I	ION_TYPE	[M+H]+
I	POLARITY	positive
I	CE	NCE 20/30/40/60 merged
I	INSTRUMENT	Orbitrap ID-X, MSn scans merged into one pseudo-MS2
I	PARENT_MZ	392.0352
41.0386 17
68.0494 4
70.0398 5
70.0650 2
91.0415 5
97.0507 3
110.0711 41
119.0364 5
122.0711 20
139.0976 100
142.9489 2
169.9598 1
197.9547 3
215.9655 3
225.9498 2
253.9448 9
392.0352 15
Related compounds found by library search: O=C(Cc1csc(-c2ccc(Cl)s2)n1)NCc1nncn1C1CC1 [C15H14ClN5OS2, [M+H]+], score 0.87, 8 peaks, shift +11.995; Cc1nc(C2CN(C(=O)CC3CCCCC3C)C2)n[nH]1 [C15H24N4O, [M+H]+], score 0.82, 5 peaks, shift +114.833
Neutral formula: C15H14BrN5O3
Peak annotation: 253.9448 C9H5BrNO3+, 139.0976 C6H11N4+, 122.0711 C6H8N3+, 119.0364 C7H5NO+, 110.0711 C5H8N3+, 70.0398 C2H4N3+, 41.0386 C3H5+
What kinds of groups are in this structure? amide; lactam; benzene ring; aryl bromide
Give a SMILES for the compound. O=C1COc2cc(Br)cc(C(=O)NCc3nncn3C3CC3)c2N1
Exam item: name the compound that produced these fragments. 7-bromo-N-[(4-cyclopropyl-4H-1,2,4-triazol-3-yl)methyl]-3-oxo-3,4-dihydro-2H-1,4-benzoxazine-5-carboxamide
